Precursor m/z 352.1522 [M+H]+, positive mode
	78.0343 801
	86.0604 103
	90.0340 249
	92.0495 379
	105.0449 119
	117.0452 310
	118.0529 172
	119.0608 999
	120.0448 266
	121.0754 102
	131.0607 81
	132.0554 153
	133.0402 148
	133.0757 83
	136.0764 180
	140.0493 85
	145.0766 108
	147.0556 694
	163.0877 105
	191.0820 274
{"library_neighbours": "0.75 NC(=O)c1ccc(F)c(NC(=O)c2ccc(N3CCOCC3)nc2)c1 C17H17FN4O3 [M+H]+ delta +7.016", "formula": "C17H17N7O2", "fragments": "191.0820 C10H11N2O2+, 147.0556 C8H7N2O+, 120.0448 C7H6NO+, 119.0608 C7H7N2+, 117.0452 C7H5N2+, 92.0495 C6H6N+, 90.0340 C6H4N+, 78.0343 C5H4N+", "smiles": "O=C(Nc1cccc(-n2cnnn2)c1)c1ccc(N2CCOCC2)nc1", "instrument": "Bruker timsTOF Pro 2", "collision_energy": "60 eV", "ccs": "177.7"}
